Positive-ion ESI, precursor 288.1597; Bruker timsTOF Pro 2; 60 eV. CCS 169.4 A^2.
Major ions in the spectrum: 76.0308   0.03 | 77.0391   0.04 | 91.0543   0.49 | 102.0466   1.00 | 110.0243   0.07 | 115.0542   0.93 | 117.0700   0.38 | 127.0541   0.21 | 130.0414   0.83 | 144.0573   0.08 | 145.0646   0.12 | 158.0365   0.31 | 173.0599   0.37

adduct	[M+H]+
formula	C17H21NO3
smiles	CCc1oc2ccccc2c1C(=O)NCC1CCOCC1
